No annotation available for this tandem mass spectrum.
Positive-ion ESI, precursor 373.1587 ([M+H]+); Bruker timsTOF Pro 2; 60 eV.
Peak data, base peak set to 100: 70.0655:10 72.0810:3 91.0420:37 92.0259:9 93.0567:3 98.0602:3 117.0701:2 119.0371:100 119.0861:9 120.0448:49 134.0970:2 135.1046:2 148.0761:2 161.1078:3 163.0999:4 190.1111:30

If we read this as [M+H]+, the neutral should be 373.1587 - 1.0073 = 372.1514 Da.
Taking C20H24N2O3S from the 96 candidates at 10 ppm (+1.8 ppm error, RDBE 10).
So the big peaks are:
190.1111 C11H14N2O+, loss of C9H11O2S
163.0999 C10H13NO+, loss of C10H12NO2S
120.0448 C7H6NO+, loss of C13H19NO2S
119.0861 C9H11+, loss of C11H14N2O3S
119.0371 C7H5NO+, loss of C13H20NO2S
91.0420 C6H5N+, loss of C14H20NO3S
70.0655 C4H8N+, loss of C16H17NO3S; pyrrolinium (proline/pyrrolidine immonium)
Each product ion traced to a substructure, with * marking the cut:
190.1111 *Nc1ccc(C(=O)N2CCCC2)cc1
120.0448 *Nc1ccc(C(*)=O)cc1
119.0861 *c1c(C)cc(C)cc1C
119.0371 *Nc1ccc(C(*)=O)cc1
Compound: Cc1cc(C)c(S(=O)(=O)Nc2ccc(C(=O)N3CCCC3)cc2)c(C)c1; Formula: C20H24N2O3S
